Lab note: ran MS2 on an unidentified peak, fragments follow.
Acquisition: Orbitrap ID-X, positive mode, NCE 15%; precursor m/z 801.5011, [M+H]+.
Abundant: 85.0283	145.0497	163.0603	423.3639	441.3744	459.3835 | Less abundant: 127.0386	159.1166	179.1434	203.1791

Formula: C42H72O14. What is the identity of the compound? Mogroside II-A2. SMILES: CC(CCC(O)C(C)(C)O)C1CCC2(C)C3CC=C4C(CCC(OC5OC(COC6OC(CO)C(O)C(O)C6O)C(O)C(O)C5O)C4(C)C)C3(C)C(O)CC12C.
